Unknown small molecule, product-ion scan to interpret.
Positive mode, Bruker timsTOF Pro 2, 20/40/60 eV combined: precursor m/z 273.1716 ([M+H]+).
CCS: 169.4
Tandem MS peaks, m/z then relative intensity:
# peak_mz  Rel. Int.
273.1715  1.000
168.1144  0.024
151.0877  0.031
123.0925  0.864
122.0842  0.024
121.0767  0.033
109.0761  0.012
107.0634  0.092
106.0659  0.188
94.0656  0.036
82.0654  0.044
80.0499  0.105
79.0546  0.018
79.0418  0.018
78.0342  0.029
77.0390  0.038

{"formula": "C15H20N4O", "smiles": "C(C)(NC(=O)Cc1c(C)nn(C)c1C)c1ccncc1"}
